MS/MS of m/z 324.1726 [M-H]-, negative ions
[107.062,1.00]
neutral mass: 325.1790
candidate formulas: C19H23N3O2 (+2.6 ppm), C9H21F2N9O2 (+3.8 ppm), C14H23F4N3O (+6.6 ppm); 28 CHNOPSFCl formulas within 10 ppm
formula: C19H23N3O2
fragments: 107.062 C6H7N2-
smiles: Cc1cnccc1NC(=O)NCc1ccccc1OC1CCCC1
name: 1-{[2-(cyclopentyloxy)phenyl]methyl}-3-(3-methylpyridin-4-yl)urea
instrument: Bruker timsTOF Pro 2
collision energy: 40 eV
ccs: 183.5
